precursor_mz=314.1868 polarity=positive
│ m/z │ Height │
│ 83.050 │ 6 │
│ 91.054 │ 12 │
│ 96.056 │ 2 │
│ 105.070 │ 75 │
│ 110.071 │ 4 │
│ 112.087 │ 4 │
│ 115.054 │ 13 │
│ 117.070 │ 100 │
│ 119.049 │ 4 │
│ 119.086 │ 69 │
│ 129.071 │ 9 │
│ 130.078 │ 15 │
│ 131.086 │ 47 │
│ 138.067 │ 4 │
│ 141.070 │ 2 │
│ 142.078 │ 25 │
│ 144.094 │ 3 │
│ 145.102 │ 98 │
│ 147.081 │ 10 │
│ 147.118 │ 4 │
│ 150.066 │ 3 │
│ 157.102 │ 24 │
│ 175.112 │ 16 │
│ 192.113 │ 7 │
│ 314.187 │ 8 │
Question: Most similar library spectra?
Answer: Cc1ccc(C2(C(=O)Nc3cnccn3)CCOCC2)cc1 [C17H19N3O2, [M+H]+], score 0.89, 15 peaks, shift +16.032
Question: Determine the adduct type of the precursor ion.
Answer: [M+H]+
Question: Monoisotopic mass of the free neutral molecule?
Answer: 313.1790
Question: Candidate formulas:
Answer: C9H25FN7O2P (+1.2 ppm), C18H23N3O2 (+1.6 ppm), C15H27N3O2S (-9.2 ppm); 26 CHNOPSFCl formulas within 10 ppm
Question: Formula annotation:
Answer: C18H23N3O2
Question: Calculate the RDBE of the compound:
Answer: 9
Question: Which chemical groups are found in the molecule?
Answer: amide, benzene ring, pyrazole
Question: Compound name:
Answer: N-(1-ethyl-1H-pyrazol-4-yl)-4-(4-methylphenyl)oxane-4-carboxamide
Question: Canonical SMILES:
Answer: CCn1cc(NC(=O)C2(c3ccc(C)cc3)CCOCC2)cn1
Question: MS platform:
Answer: Bruker timsTOF Pro 2
Question: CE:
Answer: 40 eV
Question: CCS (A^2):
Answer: 183.4
